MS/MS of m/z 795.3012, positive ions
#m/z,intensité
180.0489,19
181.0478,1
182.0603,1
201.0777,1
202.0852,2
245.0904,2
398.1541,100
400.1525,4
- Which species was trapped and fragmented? [2M+H]+
- Best-fit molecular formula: C21H23N3O3S
- Degree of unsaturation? 12
- Structure, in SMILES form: Cc1nc(CC2CC2)sc1C(=O)N1CCc2c(cccc2N2CCOC2=O)C1
- MS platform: Bruker timsTOF Pro 2
- Collision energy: 20/40/60 eV combined
- CCS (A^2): 273.6
